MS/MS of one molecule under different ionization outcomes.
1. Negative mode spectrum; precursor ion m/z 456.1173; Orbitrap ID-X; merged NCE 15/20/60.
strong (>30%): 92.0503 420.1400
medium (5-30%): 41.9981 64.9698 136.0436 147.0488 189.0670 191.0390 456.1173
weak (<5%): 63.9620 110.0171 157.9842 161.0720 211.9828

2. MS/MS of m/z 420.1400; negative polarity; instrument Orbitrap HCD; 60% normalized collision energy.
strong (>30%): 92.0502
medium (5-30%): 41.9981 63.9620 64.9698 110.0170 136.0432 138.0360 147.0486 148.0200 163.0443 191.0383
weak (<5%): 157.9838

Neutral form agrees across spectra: 421.1479 from 456.1173 as [M+Cl]-; 421.1473 from 420.1400 as [M-H]-.
{"formula": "C20H24FN3O4S", "fragments": "from the [M+Cl]- precursor, 420.1400 C20H23FN3O4S-, 136.0436 C4H10NO2S-, 92.0503 C6H6N-, 64.9698 HO2S-, 41.9981 CNO-", "smiles": "CCN(CC)S(=O)(=O)c1cc(C(=O)NC(C)C(=O)Nc2ccccc2)ccc1F"}
